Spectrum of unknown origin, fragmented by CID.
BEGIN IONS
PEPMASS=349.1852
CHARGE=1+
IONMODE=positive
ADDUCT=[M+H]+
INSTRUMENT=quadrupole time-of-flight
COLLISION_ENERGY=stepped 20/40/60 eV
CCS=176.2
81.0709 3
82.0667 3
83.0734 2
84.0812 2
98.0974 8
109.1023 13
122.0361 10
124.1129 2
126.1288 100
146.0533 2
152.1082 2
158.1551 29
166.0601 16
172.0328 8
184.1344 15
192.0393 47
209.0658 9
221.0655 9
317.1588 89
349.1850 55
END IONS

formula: C15H23F3N4O2
smiles: C1CCN(C(=O)Nc2ccn(CC(F)(F)F)n2)C1(CCC)COC
name: 2-(methoxymethyl)-2-propyl-N-[1-(2,2,2-trifluoroethyl)-1H-pyrazol-3-yl]pyrrolidine-1-carboxamide
